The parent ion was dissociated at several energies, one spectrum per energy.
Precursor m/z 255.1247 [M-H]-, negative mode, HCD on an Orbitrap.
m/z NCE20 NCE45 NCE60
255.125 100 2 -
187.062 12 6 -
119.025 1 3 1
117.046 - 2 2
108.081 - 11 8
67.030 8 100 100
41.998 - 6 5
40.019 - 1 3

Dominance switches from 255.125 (C14H15N4O-) to 67.030 (C3H3N2-) across the collision energy range.
Note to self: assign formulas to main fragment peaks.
187.062 C9H7N4O-; 67.030 C3H3N2-
Which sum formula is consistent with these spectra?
C14H16N4O
Structure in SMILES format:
O=C(Nc1ccncc1)c1ccnn1C1CCCC1
